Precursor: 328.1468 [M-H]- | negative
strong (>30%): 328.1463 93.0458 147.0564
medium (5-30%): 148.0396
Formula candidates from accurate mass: C18H20FN3O2 (+0.4 ppm), C21H19N3O (+3.8 ppm), C13H20F5N3O (+4.3 ppm); 40 CHNOPSFCl formulas within 10 ppm. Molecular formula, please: C18H20FN3O2. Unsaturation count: 10. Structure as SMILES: CC(C)(C(=O)NCCC(=O)Nc1ccncc1)c1ccc(F)cc1. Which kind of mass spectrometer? Bruker timsTOF Pro 2. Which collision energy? 20/40/60 eV combined. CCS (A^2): 185.1.
